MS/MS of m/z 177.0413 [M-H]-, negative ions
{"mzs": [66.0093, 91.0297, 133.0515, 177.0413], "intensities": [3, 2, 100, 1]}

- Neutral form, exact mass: 178.0491
- Candidate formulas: C7H14OS2 (-0.2 ppm), C7H6N4O2 (-2.8 ppm), C6H10O6 (+4.7 ppm)
- State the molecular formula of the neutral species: C7H6N4O2
- Elemental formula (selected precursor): C7H5N4O2-
- Annotated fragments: 133.0515 C6H5N4-
- Inferred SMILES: Cc1nc2ncnn2cc1C(=O)O
- Instrument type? Orbitrap ID-X
- Energy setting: NCE 20
